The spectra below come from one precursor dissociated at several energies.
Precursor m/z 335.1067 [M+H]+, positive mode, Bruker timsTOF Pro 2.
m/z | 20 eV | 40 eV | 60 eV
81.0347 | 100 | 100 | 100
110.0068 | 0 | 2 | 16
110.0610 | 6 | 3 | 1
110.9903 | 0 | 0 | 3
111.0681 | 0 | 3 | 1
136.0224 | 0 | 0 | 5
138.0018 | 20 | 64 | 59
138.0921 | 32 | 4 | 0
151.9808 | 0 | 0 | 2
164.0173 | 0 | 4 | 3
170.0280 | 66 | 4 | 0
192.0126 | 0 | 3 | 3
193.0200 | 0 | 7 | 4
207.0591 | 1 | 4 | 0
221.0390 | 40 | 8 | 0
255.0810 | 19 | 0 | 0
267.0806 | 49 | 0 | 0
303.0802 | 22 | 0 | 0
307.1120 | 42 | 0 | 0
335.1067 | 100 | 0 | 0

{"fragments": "307.1120 C15H19N2O3S+; 303.0802 C15H15N2O3S+; 267.0806 C12H15N2O3S+; 255.0810 C11H15N2O3S+; 221.0390 C10H9N2O2S+; 170.0280 C7H8NO2S+; 138.0921 C8H12NO+; 138.0018 C6H4NOS+", "formula": "C16H18N2O4S", "smiles": "COC(=O)c1ccsc1N1CCC(N(C)Cc2ccco2)C1=O"}
